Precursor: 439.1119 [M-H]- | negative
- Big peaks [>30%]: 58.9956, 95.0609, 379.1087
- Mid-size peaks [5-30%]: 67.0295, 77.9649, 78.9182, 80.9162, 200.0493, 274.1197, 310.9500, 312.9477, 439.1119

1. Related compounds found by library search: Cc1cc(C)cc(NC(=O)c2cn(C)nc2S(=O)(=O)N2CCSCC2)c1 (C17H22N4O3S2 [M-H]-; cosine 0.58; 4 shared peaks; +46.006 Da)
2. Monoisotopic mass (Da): 440.1188
3. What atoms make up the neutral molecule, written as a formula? C18H24N4O5S2
4. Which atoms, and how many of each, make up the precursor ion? C18H23N4O5S2-
5. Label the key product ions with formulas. 379.1087 C16H19N4O5S-, 274.1197 C14H16N3O3-, 200.0493 C7H10N3O2S-, 95.0609 C5H7N2-, 58.9956 C2H3S-
6. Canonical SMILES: CCn1cc(C(=O)Nc2cc(OC)cc(OC)c2)c(S(=O)(=O)N2CCSCC2)n1
7. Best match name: N-(3,5-DIMETHOXYPHENYL)-1-ETHYL-3-(THIOMORPHOLINE-4-SULFONYL)-1H-PYRAZOLE-4-CARBOXAMIDE
8. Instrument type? Orbitrap ID-X
9. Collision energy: merged NCE 20/30/60
